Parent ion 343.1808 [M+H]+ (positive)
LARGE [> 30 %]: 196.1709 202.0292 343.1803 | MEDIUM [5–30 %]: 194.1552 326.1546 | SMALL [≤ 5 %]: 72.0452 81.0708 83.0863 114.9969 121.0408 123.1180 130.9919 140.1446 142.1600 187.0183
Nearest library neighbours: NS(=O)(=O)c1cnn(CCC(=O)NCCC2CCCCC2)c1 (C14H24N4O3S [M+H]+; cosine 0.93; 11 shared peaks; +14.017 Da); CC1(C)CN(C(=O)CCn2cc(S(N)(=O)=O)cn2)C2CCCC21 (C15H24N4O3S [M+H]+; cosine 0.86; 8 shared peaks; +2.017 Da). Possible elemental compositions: C15H26N4O3S (+2.8 ppm), C13H28F2N4S2 (+3.4 ppm), C18H28FO3P (-7.3 ppm), C13H25F3N4OS (+10.0 ppm); 45 CHNOPSFCl formulas within 10 ppm. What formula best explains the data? C15H26N4O3S. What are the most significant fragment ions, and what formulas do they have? 326.1546 C15H24N3O3S+, 196.1709 C12H22NO+, 194.1552 C12H20NO+, 83.0863 C6H11+, 81.0708 C6H9+. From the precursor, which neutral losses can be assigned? H3N (ammonia) to 326.1546. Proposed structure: NS(=O)(=O)c1cnn(CCC(=O)NCCCC2CCCCC2)c1. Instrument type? Bruker timsTOF Pro 2. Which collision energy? 20/40/60 eV combined.
